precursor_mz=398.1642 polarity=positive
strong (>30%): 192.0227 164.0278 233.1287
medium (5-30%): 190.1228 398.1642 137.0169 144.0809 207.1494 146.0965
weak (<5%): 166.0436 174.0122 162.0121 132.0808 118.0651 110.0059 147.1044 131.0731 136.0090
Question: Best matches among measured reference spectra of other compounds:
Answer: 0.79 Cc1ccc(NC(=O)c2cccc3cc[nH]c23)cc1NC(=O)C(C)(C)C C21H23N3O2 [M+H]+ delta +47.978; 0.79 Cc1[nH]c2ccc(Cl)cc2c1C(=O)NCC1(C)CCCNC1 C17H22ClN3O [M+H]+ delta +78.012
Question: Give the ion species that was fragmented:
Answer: [M+H]+
Question: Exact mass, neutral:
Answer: 397.1572
Question: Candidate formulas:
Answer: C12H24F5N5O2S (-0.4 ppm), C20H23N5O2S (-0.8 ppm), C20H20F5N3 (-2.1 ppm), C20H20FN5O3 (+4.8 ppm), C11H24ClN9O5 (-5.0 ppm); 53 CHNOPSFCl formulas within 5 ppm
Question: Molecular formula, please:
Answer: C20H23N5O2S
Question: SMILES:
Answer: CNc1c(C(=O)NCCc2ccccc2N2CCOCC2)sc2nccnc12
Question: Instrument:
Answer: Orbitrap ID-X
Question: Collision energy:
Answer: NCE 20/30/60 merged
